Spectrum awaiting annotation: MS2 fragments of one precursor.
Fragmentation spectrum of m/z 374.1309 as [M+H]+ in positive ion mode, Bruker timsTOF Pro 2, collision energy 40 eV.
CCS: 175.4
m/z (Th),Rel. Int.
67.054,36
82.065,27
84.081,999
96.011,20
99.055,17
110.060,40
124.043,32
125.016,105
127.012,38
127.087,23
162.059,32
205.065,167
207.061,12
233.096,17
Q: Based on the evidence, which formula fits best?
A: C16H24ClN3O3S
Q: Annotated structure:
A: CCN(C1CCN(C(=O)NCc2ccccc2Cl)CC1)S(C)(=O)=O
